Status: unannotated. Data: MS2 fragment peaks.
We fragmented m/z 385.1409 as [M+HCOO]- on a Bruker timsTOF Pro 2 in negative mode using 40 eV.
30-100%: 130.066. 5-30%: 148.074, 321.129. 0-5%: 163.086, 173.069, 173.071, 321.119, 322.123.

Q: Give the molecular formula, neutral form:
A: C19H20N2O4
Q: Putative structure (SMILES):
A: O=C(NCCc1ccc2c(c1)OCO2)NC1c2ccccc2CC1O
